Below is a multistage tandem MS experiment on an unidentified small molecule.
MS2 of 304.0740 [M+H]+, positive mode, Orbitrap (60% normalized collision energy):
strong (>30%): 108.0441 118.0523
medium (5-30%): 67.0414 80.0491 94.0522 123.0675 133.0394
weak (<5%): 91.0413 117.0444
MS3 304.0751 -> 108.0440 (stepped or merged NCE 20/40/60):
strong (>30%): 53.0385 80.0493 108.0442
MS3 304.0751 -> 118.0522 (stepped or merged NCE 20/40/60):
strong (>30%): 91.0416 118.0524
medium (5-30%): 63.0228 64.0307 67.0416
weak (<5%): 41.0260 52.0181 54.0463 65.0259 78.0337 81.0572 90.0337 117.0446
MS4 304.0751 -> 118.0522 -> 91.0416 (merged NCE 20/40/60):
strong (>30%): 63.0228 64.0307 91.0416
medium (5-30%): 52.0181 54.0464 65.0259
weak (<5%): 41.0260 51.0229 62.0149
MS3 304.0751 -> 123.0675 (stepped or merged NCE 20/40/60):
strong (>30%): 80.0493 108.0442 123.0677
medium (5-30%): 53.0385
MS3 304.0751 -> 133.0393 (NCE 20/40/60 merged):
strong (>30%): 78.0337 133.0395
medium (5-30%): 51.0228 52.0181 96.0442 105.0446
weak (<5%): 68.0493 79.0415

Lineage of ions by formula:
C14H14N3O3S+ -(C8H8N2O2S)-> C6H6NO+
C14H14N3O3S+ -(C7H8NO3S)-> C7H6N2+ -(CHN)-> C6H5N+
C14H14N3O3S+ -(C7H5N2O2S)-> C7H9NO+
So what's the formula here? C14H13N3O3S
What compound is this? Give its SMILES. c1(NS(=O)(=O)c2c[nH]c3ncccc23)ccccc1OC
